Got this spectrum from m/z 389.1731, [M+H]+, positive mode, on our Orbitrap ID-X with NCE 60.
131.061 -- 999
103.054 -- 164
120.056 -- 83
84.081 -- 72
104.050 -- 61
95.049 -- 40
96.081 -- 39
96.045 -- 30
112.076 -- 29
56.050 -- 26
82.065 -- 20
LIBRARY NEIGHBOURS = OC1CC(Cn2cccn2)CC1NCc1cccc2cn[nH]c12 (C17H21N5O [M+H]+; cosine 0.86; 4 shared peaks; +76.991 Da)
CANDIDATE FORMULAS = C10H23ClF2N10O2 (-1.0 ppm), C19H25N4O3P (-1.6 ppm), C21H20N6O2 (+2.7 ppm), C13H30ClFN6S2 (+3.2 ppm); 58 CHNOPSFCl formulas within 5 ppm
FORMULA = C21H20N6O2
FRAGMENTS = 131.061 C8H7N2+, 120.056 C6H6N3+, 104.050 C7H6N+, 96.081 C6H10N+, 96.045 C5H6NO+, 95.049 C6H7O+, 84.081 C5H10N+
SMILES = c1(-c2ccccn2)noc(C2CCN(C(=O)Cn3ncc4ccccc43)CC2)n1
